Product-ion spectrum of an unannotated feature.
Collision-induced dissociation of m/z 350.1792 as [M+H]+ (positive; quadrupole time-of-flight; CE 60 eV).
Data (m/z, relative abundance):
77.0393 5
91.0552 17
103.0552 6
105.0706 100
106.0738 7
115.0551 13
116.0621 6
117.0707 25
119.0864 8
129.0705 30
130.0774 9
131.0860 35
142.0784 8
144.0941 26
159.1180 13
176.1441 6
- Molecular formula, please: C19H27NO3S
- What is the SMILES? C1CN(C(=O)CC2(CS(C)(=O)=O)CC2)CCC1c1ccccc1C
